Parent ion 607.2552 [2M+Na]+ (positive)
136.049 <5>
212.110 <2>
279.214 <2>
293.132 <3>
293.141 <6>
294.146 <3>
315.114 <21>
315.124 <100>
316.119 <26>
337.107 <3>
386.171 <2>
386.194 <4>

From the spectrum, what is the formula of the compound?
C17H16N4O
Main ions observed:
136.049 C6H6N3O+
Common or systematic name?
N-[3-(2-phenylethyl)-1H-pyrazol-5-yl]pyridine-3-carboxamide
Tentative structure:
O=C(Nc1cc(CCc2ccccc2)n[nH]1)c1cccnc1
MS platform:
Bruker timsTOF Pro 2
CE:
40 eV
CCS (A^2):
246.5
